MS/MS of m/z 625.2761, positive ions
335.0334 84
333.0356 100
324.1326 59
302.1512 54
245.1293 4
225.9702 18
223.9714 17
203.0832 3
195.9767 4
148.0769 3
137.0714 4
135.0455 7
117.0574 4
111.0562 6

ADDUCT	[2M+Na]+
FORMULA	C16H19N3O3
GROUPS	carboxylic acid, amide, benzene ring, pyrazole
SMILES	CC(C)n1ccc(C(=O)N(C)Cc2ccc(C(=O)O)cc2)n1
INSTRUMENT	Bruker timsTOF Pro 2
COLLISION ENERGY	20/40/60 eV combined
CCS	241.3
